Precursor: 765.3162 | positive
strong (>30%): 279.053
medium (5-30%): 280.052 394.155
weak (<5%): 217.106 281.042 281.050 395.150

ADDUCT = [2M+Na]+
FORMULA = C15H25N5O4S
INSTRUMENT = Bruker timsTOF Pro 2
COLLISION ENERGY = 60 eV
CCS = 267.3
